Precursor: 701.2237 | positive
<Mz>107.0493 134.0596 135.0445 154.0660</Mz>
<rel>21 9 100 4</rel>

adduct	[2M+H]+
formula	C17H16F2N2O4
fragments	135.0445 C8H7O2+, 134.0596 C8H8NO+, 107.0493 C7H7O+
diagnostic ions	135.0445 = methylenedioxybenzyl or methoxybenzoyl; 107.0493 = hydroxybenzyl
groups	urea, benzene ring
smiles	O=C(NCc1ccc2c(c1)OCO2)NCc1ccccc1OC(F)F
instrument	Bruker timsTOF Pro 2
collision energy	60 eV
ccs	248.0
